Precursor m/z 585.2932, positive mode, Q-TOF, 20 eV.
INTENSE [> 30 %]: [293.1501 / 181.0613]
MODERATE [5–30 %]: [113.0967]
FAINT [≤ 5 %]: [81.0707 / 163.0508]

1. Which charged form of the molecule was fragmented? [2M+H]+
2. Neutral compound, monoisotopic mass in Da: 292.1423
3. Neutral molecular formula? C15H20N2O4
4. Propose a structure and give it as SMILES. COC1CCCCC1OC(=O)c1cccc(NC(N)=O)c1
